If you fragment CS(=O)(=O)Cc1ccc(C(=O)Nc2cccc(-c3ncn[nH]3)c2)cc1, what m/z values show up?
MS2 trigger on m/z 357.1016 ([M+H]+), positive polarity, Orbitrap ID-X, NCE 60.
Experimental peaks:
-----
m/z = 66.0461, i = 2
m/z = 89.0382, i = 3, annotation = C7H5+
m/z = 90.0460, i = 38, annotation = C7H6+
m/z = 91.0538, i = 8, annotation = C7H7+
m/z = 109.0644, i = 7
m/z = 118.0410, i = 73
m/z = 119.0488, i = 100, annotation = C8H7O+
m/z = 160.0741, i = 2, annotation = C8H8N4+
m/z = 180.0807, i = 2, annotation = C13H10N+
m/z = 181.0885, i = 2
m/z = 205.0760, i = 2
m/z = 222.1024, i = 2
m/z = 248.1058, i = 4
m/z = 249.1136, i = 6, annotation = C15H13N4+
-----
